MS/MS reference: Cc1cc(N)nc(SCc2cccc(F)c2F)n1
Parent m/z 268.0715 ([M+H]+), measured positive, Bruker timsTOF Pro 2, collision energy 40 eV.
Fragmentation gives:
127.0364 999 "C7H5F2+"; 141.0365 157 "C5H7N3S+"; 83.0608 132; 101.0205 42; 107.0298 35 "C7H4F+"; 97.0644 29
CCS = 155.6
